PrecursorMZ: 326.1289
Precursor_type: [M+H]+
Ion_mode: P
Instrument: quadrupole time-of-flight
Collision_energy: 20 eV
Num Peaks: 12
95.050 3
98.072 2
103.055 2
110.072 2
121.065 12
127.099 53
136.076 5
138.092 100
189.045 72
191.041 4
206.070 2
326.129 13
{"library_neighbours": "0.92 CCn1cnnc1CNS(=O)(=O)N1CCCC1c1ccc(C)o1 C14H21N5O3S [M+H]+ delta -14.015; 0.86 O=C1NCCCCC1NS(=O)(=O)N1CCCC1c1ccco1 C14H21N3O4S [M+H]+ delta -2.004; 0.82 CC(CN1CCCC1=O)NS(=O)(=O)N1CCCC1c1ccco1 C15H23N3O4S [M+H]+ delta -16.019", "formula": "C13H19N5O3S", "precursor_ion": "C13H20N5O3S+", "fragments": "138.092 C8H12NO+, 127.099 C5H11N4+, 121.065 C8H9O+", "groups": "sulfonamide, pyrrolidine, furan", "smiles": "c1nnc(CNS(=O)(=O)N2CCCC2c2ccco2)n1CC", "name": "N-[(4-ethyl-4H-1,2,4-triazol-3-yl)methyl]-2-(furan-2-yl)pyrrolidine-1-sulfonamide"}
